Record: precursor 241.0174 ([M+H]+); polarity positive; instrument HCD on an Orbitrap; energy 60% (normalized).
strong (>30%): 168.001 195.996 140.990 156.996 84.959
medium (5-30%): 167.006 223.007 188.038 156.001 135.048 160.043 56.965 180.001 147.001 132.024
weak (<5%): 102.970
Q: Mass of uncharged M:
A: 240.0102
Q: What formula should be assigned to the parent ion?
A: C10H7ClFN2O2+
Q: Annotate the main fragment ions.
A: 223.007 C10H5ClFN2O+; 188.038 C10H5FN2O+; 180.001 C9H4ClFN+; 160.043 C9H5FN2+
Q: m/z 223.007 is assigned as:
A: C10H5ClFN2O+
Q: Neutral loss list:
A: H2O (water) to 223.007
Q: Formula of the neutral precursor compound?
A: C10H6ClFN2O2
Q: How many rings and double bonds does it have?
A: 8
Q: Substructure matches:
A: carboxylic acid, benzene ring, pyrazole, aryl fluoride, aryl chloride
Q: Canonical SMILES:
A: O=C(O)c1cn[nH]c1-c1ccc(F)c(Cl)c1
